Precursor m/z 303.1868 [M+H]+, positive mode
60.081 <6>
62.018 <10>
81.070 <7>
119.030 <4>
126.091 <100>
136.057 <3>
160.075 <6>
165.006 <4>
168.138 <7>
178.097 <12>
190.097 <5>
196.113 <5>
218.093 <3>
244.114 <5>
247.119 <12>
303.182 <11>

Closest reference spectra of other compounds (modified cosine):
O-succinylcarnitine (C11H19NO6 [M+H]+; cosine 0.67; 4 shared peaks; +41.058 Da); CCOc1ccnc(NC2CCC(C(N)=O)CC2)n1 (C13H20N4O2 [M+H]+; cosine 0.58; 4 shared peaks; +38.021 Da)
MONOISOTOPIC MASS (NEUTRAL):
302.1806
Formulas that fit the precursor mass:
C18H23FN2O (+0.3 ppm), C15H24F2N2O2 (-3.5 ppm), C13H23F5N2 (+4.6 ppm); 7 CHNOPSFCl formulas within 5 ppm
Empirical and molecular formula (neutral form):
C15H24F2N2O2
Which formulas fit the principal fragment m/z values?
196.113 C11H15FNO+, 168.138 C10H18NO+, 126.091 C7H12NO+, 81.070 C6H9+, 60.081 C3H10N+
Can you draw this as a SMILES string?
CC(C)NC(=O)C1CCCC(NC(=O)C2C(C)C2(F)F)C1
MS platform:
Orbitrap ID-X
CE:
NCE 30
